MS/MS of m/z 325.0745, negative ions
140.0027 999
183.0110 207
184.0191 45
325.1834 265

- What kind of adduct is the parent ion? [M-H]-
- Monoisotopic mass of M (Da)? 326.0822
- Candidate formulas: C18H15ClN2O2 (-1.3 ppm), C14H13F3N4S (+1.5 ppm), C10H18F4O5S (+2.1 ppm), C12H15F4N2O2P (+3.2 ppm), C11H15ClN8S (-3.4 ppm); 38 CHNOPSFCl formulas within 5 ppm
- Give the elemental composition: C18H15ClN2O2
- Which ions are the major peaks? 140.0027 C7H5ClO-
- SMILES: c1ccc2c(NC(=O)Cc3cc(Cl)ccc3OC)cncc2c1
- Which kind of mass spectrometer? Orbitrap ID-X
- Which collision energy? NCE 45%
